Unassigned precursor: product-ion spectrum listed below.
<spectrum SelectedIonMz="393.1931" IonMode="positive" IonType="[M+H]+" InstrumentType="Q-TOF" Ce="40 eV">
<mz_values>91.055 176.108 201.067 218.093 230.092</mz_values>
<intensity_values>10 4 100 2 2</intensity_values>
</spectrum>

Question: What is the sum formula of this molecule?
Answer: C22H24N4O3
Question: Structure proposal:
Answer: COc1cn(-c2ccccc2)nc1C(=O)NCCC(=O)N(C)Cc1ccccc1
